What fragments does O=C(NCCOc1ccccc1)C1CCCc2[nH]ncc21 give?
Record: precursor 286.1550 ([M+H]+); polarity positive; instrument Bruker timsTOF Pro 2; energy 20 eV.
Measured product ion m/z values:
strong (>30%): 121.0767 192.1138 286.1557
medium (5-30%): 138.0923 149.0719
Ion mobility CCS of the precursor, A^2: 168.5
